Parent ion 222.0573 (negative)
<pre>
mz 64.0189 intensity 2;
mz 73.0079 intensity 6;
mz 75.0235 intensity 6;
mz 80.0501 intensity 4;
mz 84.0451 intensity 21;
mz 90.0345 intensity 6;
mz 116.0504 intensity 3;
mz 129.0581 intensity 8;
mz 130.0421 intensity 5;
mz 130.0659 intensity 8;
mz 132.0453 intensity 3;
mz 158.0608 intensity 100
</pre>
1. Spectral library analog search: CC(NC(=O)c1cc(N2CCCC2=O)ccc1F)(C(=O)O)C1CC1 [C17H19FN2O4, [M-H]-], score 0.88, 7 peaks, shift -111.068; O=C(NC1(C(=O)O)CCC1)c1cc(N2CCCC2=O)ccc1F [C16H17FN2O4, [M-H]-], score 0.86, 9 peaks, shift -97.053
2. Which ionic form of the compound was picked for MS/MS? [M-H]-
3. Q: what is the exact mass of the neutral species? 223.0645
4. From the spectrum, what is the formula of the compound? C11H10FNO3
5. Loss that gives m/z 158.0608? CHFO2
6. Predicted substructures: carboxylic acid; lactam; benzene ring; aryl fluoride
7. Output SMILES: C1(=O)CCCN1c1ccc(F)c(C(=O)O)c1
8. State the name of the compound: 2-fluoro-5-(2-oxopyrrolidin-1-yl)benzoic acid
9. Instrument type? Orbitrap ID-X
10. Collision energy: NCE 60
